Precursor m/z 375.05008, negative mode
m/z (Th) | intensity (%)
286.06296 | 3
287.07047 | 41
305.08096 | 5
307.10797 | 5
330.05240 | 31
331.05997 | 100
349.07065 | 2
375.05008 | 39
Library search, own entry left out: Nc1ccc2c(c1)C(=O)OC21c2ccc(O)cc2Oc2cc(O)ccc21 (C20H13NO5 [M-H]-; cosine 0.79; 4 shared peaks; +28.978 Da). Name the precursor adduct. [M-H]-. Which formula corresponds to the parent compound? C21H12O7. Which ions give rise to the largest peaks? 331.05997 C20H11O5-; 330.05240 C20H10O5-; 287.07047 C19H11O3-. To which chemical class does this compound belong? Benzopyrans / 1-benzopyrans. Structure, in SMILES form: O=C(O)c1ccc2c(c1)C1(OC2=O)c2ccc(O)cc2Oc2cc(O)ccc21. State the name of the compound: 6-Carboxyfluorescein. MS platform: Orbitrap ID-X. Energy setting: 20% (normalized).
